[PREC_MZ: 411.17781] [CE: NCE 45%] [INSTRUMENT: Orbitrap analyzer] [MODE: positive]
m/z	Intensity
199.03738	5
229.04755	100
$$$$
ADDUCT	[M+Na]+
CANDIDATE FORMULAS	C22H28O6 (0.0 ppm), C16H29N4O5P (+2.7 ppm), C15H31ClF2N4OS (+2.8 ppm), C15H25FN6O5 (+4.0 ppm); 43 CHNOPSFCl formulas within 5 ppm
FORMULA	C22H28O6
FRAGMENTS	229.04755 C11H10NaO4+, 199.03738 C10H8NaO3+
RDBE	9
CLASS	Prenol lipids / Terpene lactones
GROUPS	carboxylic acid; lactone; phenol; methoxy; benzene ring
SMILES	COc1c(C)c2c(c(O)c1CC=C(C)CCC=C(C)CCC(=O)O)C(=O)OC2
NAME	Mycophenolic acid IV
